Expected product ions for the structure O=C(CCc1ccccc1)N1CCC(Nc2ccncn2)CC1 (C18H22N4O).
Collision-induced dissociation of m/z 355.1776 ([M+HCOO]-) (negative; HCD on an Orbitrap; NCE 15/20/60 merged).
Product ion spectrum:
44.9976 100
94.0404 16 C4H4N3-
177.1137 51 C9H13N4-
309.1721 72 C18H21N4O-
